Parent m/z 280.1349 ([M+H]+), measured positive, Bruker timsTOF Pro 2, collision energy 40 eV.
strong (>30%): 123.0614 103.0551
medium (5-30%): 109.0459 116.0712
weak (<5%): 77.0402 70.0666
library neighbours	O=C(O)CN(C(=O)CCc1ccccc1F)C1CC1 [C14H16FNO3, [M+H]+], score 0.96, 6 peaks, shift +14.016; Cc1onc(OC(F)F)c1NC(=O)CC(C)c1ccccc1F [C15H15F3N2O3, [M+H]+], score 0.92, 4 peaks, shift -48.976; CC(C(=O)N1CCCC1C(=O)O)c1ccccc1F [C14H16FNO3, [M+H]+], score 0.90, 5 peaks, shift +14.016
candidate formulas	C8H18FN7OS (-0.5 ppm), C15H18FNO3 (+2.0 ppm), C10H18F5NO2 (+6.6 ppm), C13H18ClN5 (+9.1 ppm); 17 CHNOPSFCl formulas within 10 ppm
formula	C15H18FNO3
fragments	123.0614 C8H8F+; 116.0712 C5H10NO2+; 109.0459 C7H6F+
smiles	CC(CC(=O)N(CC(=O)O)C1CC1)c1ccccc1F
